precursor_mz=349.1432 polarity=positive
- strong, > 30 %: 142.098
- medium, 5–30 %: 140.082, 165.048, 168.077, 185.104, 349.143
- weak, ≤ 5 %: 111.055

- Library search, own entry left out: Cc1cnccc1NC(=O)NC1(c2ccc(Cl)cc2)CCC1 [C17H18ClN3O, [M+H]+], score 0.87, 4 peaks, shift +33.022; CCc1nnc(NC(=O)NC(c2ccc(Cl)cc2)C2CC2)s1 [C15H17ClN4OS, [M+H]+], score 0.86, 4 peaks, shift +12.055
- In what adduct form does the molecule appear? [M+H]+
- Neutral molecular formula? C17H21ClN4O2
- What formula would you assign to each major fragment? 185.104 C7H13N4O2+, 168.077 C7H10N3O2+, 165.048 C10H10Cl+, 142.098 C6H12N3O+, 140.082 C6H10N3O+
- If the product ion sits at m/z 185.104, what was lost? C10H9Cl
- Total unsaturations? 9
- Substructures: urea, benzene ring, piperazine, aryl chloride
- Inferred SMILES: C1C(NC(=O)N2CCN3C(=O)NCC3C2)CC1c1ccc(Cl)cc1
- Instrument: Bruker timsTOF Pro 2
- CE: 20 eV
- Collision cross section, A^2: 187.7
